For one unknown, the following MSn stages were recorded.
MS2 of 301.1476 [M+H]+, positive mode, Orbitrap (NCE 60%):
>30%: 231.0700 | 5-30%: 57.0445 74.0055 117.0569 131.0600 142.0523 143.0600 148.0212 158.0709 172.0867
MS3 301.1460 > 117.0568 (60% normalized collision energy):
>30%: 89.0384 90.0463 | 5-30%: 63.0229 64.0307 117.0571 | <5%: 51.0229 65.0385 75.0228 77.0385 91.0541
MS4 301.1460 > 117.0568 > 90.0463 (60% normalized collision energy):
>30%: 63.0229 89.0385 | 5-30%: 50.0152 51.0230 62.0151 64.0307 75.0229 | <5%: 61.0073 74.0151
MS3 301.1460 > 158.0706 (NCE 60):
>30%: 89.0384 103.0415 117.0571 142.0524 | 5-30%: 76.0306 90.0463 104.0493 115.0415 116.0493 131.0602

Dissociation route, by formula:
C16H21N4S+ -(C8H14N3S)-> C8H7N+ -(CHN)-> C7H6+
{"formula": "C16H20N4S", "smiles": "CC(C)CCSc1nnc(-c2c[nH]c3ccccc23)n1C"}
